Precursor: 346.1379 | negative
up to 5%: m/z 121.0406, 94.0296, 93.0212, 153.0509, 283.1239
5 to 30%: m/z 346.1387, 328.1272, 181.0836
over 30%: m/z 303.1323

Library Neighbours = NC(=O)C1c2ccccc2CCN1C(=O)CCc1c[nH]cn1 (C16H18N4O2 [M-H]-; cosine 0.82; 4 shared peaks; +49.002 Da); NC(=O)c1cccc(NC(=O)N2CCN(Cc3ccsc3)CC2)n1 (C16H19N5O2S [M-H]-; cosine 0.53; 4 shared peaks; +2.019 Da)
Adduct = [M-H]-
Neutral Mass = 347.1445
Formula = C18H19F2N3O2
Fragments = 328.1272 C18H16F2N3O-; 303.1323 C17H17F2N2O-; 181.0836 C11H11F2-
Name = 4-{4-[(3,4-difluorophenyl)methyl]piperidine-1-carbonyl}-1H-pyrrole-2-carboxamide
Smiles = NC(=O)c1cc(C(=O)N2CCC(Cc3ccc(F)c(F)c3)CC2)c[nH]1
Instrument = Bruker timsTOF Pro 2
Collision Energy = 40 eV
Ccs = 191.4
